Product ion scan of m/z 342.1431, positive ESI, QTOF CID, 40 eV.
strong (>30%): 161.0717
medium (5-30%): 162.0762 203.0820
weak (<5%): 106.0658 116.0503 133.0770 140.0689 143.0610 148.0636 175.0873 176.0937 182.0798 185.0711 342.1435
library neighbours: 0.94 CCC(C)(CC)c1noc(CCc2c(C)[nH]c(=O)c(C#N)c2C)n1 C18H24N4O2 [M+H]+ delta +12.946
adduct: [M+H]+
formula: C16H18F3N3O2
precursor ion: C16H19F3N3O2+
smiles: C=CCN(CC(F)(F)F)C(=O)CCc1c(C)[nH]c(=O)c(C#N)c1C
